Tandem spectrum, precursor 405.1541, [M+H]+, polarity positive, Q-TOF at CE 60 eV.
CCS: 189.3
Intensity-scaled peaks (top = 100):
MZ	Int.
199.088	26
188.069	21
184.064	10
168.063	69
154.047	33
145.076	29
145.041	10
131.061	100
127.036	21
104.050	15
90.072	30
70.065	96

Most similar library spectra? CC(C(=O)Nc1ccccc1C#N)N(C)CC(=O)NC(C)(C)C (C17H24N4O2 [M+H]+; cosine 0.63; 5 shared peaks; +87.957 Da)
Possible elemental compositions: C14H25Cl2F3N6 (-0.4 ppm), C20H19F3N4O2 (+2.0 ppm), C15H29ClO10 (+4.7 ppm), C20H25ClN4OS (+7.6 ppm), C14H24F4N4O3S (-9.2 ppm); 154 CHNOPSFCl formulas within 10 ppm
Empirical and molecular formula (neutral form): C20H19F3N4O2
Deduced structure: CC(C(=O)Nc1ccccc1C#N)N(C)CC(=O)Nc1ccccc1C(F)(F)F
